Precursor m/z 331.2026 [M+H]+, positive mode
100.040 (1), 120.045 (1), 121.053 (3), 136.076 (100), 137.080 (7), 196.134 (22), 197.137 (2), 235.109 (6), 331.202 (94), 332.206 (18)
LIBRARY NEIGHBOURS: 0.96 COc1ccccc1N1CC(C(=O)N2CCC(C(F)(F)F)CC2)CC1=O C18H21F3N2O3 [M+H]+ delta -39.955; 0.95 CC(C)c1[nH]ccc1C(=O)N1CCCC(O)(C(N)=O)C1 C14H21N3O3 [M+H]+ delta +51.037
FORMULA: C19H26N2O3
SMILES: COc1ccccc1N1CC(C(=O)NC2CCC(C)CC2)CC1=O
INSTRUMENT: Bruker timsTOF Pro 2
COLLISION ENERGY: 20 eV
CCS: 186.6
